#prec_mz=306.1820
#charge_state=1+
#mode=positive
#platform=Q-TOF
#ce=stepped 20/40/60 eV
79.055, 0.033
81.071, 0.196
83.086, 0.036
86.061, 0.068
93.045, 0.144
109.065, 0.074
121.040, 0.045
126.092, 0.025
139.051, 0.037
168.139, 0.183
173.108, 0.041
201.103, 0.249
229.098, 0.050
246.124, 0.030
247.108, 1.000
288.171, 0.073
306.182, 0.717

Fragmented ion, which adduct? [M+H]+. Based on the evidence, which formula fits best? C16H23N3O3. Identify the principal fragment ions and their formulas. 247.108 C13H15N2O3+, 201.103 C12H13N2O+, 81.071 C6H9+. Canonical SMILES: CC(C)NC(=O)C1CCCC(Nc2cccc(C(=O)O)n2)C1.
